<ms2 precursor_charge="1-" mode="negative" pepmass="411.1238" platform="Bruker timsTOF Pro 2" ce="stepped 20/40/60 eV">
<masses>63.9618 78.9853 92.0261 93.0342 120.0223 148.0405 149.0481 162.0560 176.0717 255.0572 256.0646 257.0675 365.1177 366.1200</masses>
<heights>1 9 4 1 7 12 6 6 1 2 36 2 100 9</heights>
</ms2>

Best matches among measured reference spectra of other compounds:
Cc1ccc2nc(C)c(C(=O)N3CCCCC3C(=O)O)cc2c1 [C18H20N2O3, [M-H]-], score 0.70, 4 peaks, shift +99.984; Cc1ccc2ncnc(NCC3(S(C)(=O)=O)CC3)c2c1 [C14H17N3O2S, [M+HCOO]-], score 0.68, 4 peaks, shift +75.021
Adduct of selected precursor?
[M+HCOO]-
Formula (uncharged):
C17H22N2O5S
Write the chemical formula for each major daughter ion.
365.1177 C17H21N2O5S-; 256.0646 C11H14NO4S-; 162.0560 C9H8NO2-; 149.0481 C8H7NO2-; 148.0405 C8H6NO2-; 120.0223 C7H4O2-; 92.0261 C6H4O-; 78.9853 CH3O2S-
Inferred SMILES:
C(CCS(C)(=O)=O)NC(=O)c1ccc(OCc2c(C)noc2C)cc1
